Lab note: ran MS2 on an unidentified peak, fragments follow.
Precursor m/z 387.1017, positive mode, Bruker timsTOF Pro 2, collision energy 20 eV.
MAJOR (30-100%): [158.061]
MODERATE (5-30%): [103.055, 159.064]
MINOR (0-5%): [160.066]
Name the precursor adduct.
[M+H]+
Which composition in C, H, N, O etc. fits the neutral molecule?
C19H18N2O5S
Structure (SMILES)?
CN(C)S(=O)(=O)c1ccc(C(=O)OCc2ncc(-c3ccccc3)o2)cc1
